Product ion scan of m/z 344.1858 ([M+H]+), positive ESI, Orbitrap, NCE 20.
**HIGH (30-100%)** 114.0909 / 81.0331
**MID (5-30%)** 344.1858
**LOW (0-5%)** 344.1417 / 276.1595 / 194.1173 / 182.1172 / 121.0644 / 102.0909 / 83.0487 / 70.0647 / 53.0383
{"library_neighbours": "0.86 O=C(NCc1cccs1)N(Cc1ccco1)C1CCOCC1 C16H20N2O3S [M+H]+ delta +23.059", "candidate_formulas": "C20H25NO4 (+0.5 ppm), C13H25N7O2S (-1.5 ppm), C10H23F2N7O4 (+1.6 ppm), C15H28F3NO2S (-2.2 ppm), C13H22F5N5 (-3.0 ppm); 19 CHNOPSFCl formulas within 5 ppm", "formula": "C20H25NO4", "precursor_ion": "C20H26NO4+", "fragments": "114.0909 C6H12NO+; 102.0909 C5H12NO+; 81.0331 C5H5O+", "smiles": "COc1ccc(CCC(=O)N(Cc2ccco2)C2CCOCC2)cc1"}
